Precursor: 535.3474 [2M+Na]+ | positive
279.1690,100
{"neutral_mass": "256.1787", "formula": "C13H24N2O3", "fragments": "279.1690 C13H24N2NaO3+", "instrument": "Bruker timsTOF Pro 2", "collision_energy": "40 eV", "ccs": "229.5"}
